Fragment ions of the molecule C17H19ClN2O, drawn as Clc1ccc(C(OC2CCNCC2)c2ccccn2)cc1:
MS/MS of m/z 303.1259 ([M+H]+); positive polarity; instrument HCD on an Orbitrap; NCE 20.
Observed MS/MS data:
Intense (above 30% of base peak): [202.0419]
Moderate (5-30%): [84.0807, 167.0732, 303.1262]
Faint (below 5%): [220.0527]
